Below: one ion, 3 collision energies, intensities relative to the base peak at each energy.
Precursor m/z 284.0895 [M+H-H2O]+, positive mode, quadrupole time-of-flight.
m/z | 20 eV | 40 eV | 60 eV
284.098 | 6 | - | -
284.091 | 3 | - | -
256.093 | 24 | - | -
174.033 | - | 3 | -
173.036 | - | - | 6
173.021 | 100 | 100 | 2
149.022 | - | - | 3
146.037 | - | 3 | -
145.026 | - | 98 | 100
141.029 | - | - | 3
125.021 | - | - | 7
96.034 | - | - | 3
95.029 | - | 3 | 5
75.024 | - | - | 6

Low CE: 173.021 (C8H4F3O+) most intense. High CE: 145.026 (C7H4F3+) most intense.
Q: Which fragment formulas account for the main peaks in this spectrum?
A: 256.093 C13H13F3NO+; 173.021 C8H4F3O+; 145.026 C7H4F3+
Q: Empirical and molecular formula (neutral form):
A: C14H14F3NO3
Q: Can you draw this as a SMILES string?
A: O=C(O)C1CCCN(C(=O)c2ccc(C(F)(F)F)cc2)C1
Q: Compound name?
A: 1-[4-(trifluoromethyl)benzoyl]piperidine-3-carboxylic acid
